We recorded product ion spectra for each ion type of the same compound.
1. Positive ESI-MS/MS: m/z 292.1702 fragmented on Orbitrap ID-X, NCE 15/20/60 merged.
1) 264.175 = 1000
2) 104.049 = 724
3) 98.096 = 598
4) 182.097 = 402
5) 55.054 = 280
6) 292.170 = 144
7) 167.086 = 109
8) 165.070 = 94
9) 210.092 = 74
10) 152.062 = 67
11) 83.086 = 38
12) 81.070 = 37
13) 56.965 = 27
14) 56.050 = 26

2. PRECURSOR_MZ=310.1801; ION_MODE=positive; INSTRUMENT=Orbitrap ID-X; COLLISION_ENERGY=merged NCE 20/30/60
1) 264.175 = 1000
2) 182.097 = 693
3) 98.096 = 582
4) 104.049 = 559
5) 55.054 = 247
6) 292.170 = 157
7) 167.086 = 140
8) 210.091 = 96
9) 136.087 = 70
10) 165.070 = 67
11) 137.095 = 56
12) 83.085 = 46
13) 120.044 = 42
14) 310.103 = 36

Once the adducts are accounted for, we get 309.1735 from 292.1702 as [M+H-H2O]+, 309.1728 from 310.1801 as [M+H]+.
formula	C20H23NO2
fragments	from the [M+H]+ precursor, 264.175 C19H22N+; 182.097 C13H12N+; 104.049 C7H6N+; 98.096 C6H12N+; 55.054 C4H7+
name	Benzenamine, N-cyclohexyl-alpha-hydroxy-alpha-phenyl-
smiles	O=C(NC1CCCCC1)C(O)(c1ccccc1)c1ccccc1
